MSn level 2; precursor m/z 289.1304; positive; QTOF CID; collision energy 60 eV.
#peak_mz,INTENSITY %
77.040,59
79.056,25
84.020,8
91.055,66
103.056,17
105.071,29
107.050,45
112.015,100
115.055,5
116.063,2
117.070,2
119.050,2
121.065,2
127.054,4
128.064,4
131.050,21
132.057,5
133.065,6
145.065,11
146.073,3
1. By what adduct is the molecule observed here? [M+H]+
2. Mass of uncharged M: 288.1222
3. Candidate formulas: C11H23ClF2N2S (-2.5 ppm), C14H16N4O3 (+3.1 ppm), C11H20ClF3N2O (+5.2 ppm), C10H20F3N2O2P (+5.8 ppm), C9H16F4N4O2 (+7.6 ppm); 28 CHNOPSFCl formulas within 10 ppm
4. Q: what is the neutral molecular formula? C14H16N4O3
5. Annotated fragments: 131.050 C9H7O+, 112.015 C3H2N3O2+, 107.050 C7H7O+, 105.071 C8H9+, 103.056 C8H7+, 91.055 C7H7+, 79.056 C6H7+, 77.040 C6H5+
6. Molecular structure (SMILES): O=C(NCc1ccccc1OC1CCC1)c1nc(=O)[nH][nH]1
